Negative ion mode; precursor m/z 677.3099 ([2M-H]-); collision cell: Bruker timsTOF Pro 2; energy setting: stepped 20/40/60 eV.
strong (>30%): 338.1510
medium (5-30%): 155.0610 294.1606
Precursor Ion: C38H41N6O6-
Fragments: 338.1510 C19H20N3O3-, 294.1606 C18H20N3O-, 155.0610 C10H7N2-
Formula: C19H21N3O3
Rdbe: 11
Groups: carboxylic acid, amide, benzene ring, piperidine, pyrimidine
Smiles: C(=O)(O)CCC1CCCCN1C(=O)c1cnc(-c2ccccc2)nc1
